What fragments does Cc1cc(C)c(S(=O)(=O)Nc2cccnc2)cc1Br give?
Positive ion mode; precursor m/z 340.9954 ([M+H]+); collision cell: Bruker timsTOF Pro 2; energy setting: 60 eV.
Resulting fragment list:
94.0529 = 100 C5H6N2+
67.0415 = 73
93.0442 = 26 C5H5N2+
109.0430 = 3
CCS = 170.8
